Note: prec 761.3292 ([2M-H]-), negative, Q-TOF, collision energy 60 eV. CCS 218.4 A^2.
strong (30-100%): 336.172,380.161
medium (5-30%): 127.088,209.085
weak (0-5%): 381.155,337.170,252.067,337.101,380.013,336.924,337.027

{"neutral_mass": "381.1689", "formula": "C21H23N3O4", "fragments": "380.161 C21H22N3O4-, 336.172 C20H22N3O2-, 127.088 C6H11N2O-", "smiles": "NC(=O)C1CCCN(Cc2ccc(NC(=O)c3ccc(C(=O)O)cc3)cc2)C1", "name": "4-({4-[(3-carbamoylpiperidin-1-yl)methyl]phenyl}carbamoyl)benzoic acid"}
